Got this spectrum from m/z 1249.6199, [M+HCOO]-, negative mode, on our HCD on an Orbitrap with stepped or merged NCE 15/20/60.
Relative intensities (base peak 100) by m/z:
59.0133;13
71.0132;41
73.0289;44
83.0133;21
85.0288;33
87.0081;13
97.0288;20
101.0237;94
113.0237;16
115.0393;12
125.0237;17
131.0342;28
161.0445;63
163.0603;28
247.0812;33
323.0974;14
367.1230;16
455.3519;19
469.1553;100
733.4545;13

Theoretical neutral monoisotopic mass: 1204.6241
Precursor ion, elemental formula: C60H97O27-
Fragment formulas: 469.1553 C18H29O14-, 161.0445 C6H9O5-, 101.0237 C4H5O3-
Give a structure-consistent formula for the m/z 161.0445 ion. C6H9O5-
What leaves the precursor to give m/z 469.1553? C42H68O13
Identify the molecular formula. C59H96O25
What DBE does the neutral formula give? 12
Compound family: Lipids and lipid-like molecules > Prenol lipids
Biosynthesis-based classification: Terpenoids; Triterpenoids
What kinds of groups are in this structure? ester, alcohol, glycoside
Any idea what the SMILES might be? CC1OC(OC2C(CO)OC(OCC3OC(OC(=O)C45CCC(C)(C)CC4C4=CCC6C7(C)CCC(OC8OCC(O)C(O)C8OC8OC(C)C(O)C(O)C8O)C(C)(C)C7CCC6(C)C4(C)CC5)C(O)C(O)C3O)C(O)C2O)C(O)C(O)C1O
Name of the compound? Hederasaponin B
What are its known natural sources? Hedera helix, Eleutherococcus senticosus, Anemone flaccida, Pulsatilla cernua and 11 more
